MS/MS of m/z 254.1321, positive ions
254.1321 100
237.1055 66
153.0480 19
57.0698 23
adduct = [M+H]+
candidate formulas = C12H19N3OS (-0.2 ppm), C11H21ClFNO2 (+1.3 ppm), C10H21FNO3P (+2.0 ppm), C9H17F2N3O3 (+4.1 ppm); 5 CHNOPSFCl formulas within 5 ppm
formula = C12H19N3OS
name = N-[(6S)-6-amino-4,5,6,7-tetrahydro-1,3-benzothiazol-2-yl]-2,2-dimethylpropanamide
smiles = CC(C)(C)C(=O)Nc1nc2c(s1)CC(N)CC2
instrument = Orbitrap ID-X
collision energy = 20% (normalized)
